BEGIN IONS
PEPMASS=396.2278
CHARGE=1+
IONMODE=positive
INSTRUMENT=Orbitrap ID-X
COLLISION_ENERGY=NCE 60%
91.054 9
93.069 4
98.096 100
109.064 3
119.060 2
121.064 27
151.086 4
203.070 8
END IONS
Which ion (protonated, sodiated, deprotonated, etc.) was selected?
[M+H]+
Report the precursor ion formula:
C23H30N3O3+
Formula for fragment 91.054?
C7H7+
Neutral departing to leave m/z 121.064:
C15H21N3O2
Top-ranked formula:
C23H29N3O3
Best-matching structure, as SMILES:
COc1ccccc1CC(=O)N1CCC(Cn2nc3c(cc2=O)CCCC3)CC1
